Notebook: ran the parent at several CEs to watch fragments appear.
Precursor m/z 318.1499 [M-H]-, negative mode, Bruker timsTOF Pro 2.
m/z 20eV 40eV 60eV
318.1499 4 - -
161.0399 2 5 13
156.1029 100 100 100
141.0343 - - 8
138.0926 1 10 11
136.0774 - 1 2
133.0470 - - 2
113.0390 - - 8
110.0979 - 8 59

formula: C18H22FNO3
smiles: O=C(O)CCC1CCCCN1C(=O)CC=Cc1ccc(F)cc1
name: 3-{1-[4-(4-fluorophenyl)but-3-enoyl]piperidin-2-yl}propanoic acid
